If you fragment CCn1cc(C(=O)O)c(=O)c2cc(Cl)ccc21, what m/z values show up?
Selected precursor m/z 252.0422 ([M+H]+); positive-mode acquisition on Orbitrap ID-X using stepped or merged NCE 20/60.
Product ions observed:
| m/z | rel. int. |
|---|---|
| 122.9995 | 4 |
| 138.0104 | 5 |
| 143.0729 | 4 |
| 150.0104 | 31 |
| 162.0104 | 8 |
| 178.0054 | 19 |
| 224.0109 | 17 |
| 252.0416 | 100 |
